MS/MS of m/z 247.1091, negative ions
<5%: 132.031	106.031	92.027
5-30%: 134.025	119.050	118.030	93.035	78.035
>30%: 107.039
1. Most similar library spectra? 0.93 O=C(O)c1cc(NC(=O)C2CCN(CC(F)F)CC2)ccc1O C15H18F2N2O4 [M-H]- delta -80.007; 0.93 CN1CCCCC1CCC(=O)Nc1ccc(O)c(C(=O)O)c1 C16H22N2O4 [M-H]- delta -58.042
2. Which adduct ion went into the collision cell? [M-H]-
3. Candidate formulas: C13H16N2O3 (+1.1 ppm), C11H13FN6 (-8.9 ppm), C13H16F4 (-9.8 ppm); 11 CHNOPSFCl formulas within 10 ppm
4. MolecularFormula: C13H16N2O3
5. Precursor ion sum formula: C13H15N2O3-
6. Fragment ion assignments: 134.025 C7H4NO2-, 118.030 C7H4NO-, 107.039 C6H5NO-, 93.035 C6H5O-, 78.035 C5H4N-
7. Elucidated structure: C(=O)(CC)Nc1ccc(O)c(C(=O)NC2CC2)c1
8. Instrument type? Bruker timsTOF Pro 2
9. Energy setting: 60 eV
10. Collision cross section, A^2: 161.9
